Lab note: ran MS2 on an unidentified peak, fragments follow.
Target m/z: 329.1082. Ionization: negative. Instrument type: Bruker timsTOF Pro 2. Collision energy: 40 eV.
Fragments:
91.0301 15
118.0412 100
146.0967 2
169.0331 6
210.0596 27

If [M-H]- is correct, the neutral compound is 329.1082 + 1.0073 = 330.1155 Da.
67 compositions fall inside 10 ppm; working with C16H18N4O2S (+1.3 ppm; RDBE 10).
Key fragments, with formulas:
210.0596 C10H12NO2S-, loss of C6H5N3
169.0331 C8H9O2S-, loss of C8H8N4
118.0412 C6H4N3-, loss of C10H13NO2S
Hence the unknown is Cc1ccc(S(=O)(=O)NC(C)c2nnc3ccccn23)cc1C, corresponding to C16H18N4O2S.
